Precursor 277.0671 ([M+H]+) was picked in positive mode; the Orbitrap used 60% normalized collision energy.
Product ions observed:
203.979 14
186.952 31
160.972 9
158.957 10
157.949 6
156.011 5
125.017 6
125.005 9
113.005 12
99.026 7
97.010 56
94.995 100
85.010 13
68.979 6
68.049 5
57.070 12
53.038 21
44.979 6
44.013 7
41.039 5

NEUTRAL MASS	276.0602
PRECURSOR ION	C10H17N2O3S2+
FRAGMENTS	203.979 C6H6NO3S2+, 186.952 C6H3O3S2+, 158.957 C5H3O2S2+, 125.005 C6H5OS+, 97.010 C5H5S+, 94.995 C5H3S+, 57.070 C4H9+, 53.038 C4H5+
DIAGNOSTIC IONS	57.070 = butyl cation
FORMULA	C10H16N2O3S2
GROUPS	amide, sulfonamide, thiophene
SMILES	CCC(C)NC(=O)c1cc(S(N)(=O)=O)c(C)s1
